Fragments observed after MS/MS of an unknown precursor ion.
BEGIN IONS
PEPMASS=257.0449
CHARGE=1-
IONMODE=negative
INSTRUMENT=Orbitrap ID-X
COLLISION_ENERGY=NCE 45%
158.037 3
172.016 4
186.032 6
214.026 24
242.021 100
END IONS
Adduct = [M-H]-
Formula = C14H10O5
Class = Organoheterocyclic compounds > Benzopyrans > 1-benzopyrans
Smiles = COc1cc(O)cc2oc3cc(O)ccc3c(=O)c12
